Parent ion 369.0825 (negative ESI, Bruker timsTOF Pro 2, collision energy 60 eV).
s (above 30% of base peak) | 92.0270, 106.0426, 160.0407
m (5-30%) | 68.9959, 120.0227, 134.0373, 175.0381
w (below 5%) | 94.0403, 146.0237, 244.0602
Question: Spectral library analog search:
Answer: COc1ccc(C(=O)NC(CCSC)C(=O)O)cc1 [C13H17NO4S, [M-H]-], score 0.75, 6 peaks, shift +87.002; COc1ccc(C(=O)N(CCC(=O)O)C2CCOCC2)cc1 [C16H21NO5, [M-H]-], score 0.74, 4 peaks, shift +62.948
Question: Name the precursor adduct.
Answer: [M-H]-
Question: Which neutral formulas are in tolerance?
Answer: C20H19ClN2OS (-2.4 ppm), C15H13F3N4O4 (+2.4 ppm), C9H15F5N4O6 (-3.8 ppm), C20H18O5S (+6.2 ppm), C12H17F3N4O4S (-6.7 ppm); 146 CHNOPSFCl formulas within 10 ppm
Question: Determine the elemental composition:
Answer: C15H13F3N4O4
Question: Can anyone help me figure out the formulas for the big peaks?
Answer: 175.0381 C8H6F3O-; 160.0407 C9H6NO2-; 68.9959 CF3-
Question: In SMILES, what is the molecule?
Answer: O=C(O)C1Cn2cnnc2CN1C(=O)c1ccc(OCC(F)(F)F)cc1
